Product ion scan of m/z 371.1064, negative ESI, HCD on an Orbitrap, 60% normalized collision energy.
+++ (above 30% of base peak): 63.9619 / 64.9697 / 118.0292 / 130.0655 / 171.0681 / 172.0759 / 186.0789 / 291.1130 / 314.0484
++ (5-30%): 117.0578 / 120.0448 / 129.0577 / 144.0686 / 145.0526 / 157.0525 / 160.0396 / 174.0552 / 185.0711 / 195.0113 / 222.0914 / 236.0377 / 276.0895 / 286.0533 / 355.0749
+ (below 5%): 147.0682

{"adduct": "[M-H]-", "neutral_mass": "372.1144", "formula": "C19H20N2O4S", "precursor_ion": "C19H19N2O4S-", "fragments": "172.0759 C11H10NO-; 130.0655 C9H8N-; 118.0292 C7H4NO-; 64.9697 HO2S-; 63.9619 O2S-", "smiles": "COc1ccc(CNS(=O)(=O)c2ccc(-c3c(C)noc3C)cc2)cc1", "name": "4-(3,5-DIMETHYL-1,2-OXAZOL-4-YL)-N-[(4-METHOXYPHENYL)METHYL]BENZENE-1-SULFONAMIDE"}
